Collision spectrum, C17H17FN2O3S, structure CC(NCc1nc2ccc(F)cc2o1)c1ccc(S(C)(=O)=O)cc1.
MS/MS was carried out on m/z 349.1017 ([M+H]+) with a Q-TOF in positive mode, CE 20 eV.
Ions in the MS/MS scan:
MINOR, below 5%: [138.035 [C7H5FNO+],349.100 [C17H18FN2O3S+]]
INTERMEDIATE, 5-30%: [121.065,185.043]
DOMINANT, above 30% of base peak: [183.048 [C9H11O2S+],167.062 [C8H8FN2O+],150.036 [C8H5FNO+]]
